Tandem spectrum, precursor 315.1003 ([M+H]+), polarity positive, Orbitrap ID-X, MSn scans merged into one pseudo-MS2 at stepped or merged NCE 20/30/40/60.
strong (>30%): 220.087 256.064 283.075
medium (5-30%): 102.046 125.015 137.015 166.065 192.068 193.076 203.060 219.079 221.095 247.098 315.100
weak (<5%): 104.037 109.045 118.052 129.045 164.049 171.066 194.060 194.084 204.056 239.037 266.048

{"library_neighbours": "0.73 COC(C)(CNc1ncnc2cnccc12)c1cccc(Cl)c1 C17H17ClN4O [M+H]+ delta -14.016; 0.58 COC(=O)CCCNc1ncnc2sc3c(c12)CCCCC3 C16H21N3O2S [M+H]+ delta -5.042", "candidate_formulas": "C11H20F2N2O2S2 (-1.3 ppm), C16H15ClN4O (-1.3 ppm), C13H16ClFN4O2 (-5.0 ppm); 31 CHNOPSFCl formulas within 5 ppm", "formula": "C16H15ClN4O", "neutral_losses": "CH4O (methanol) to 283.075", "diagnostic_ions": "125.015 = chlorobenzyl", "groups": "methoxy; benzene ring; pyridine; pyrimidine; aryl chloride", "smiles": "c1ccc2c(NCC(OC)c3ccccc3Cl)ncnc2n1"}
